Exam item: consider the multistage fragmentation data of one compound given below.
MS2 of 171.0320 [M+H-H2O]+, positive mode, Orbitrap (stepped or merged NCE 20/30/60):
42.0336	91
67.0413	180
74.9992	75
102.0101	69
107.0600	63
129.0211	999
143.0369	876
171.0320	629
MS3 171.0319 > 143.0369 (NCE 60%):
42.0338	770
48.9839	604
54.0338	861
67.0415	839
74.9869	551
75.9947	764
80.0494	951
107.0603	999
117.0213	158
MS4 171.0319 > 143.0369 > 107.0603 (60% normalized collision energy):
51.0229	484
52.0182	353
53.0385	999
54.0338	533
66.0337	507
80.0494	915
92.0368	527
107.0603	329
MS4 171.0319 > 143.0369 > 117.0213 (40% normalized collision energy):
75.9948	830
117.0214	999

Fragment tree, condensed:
C7H8ClN2O+ -(CO)-> C6H8ClN2+ -(ClH)-> C6H7N2+
C7H8ClN2O+ -(CO)-> C6H8ClN2+ -(C2H2)-> C4H6ClN2+
{"formula": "C7H9ClN2O2", "smiles": "Cn1cc(Cl)c(CCC(=O)O)n1"}
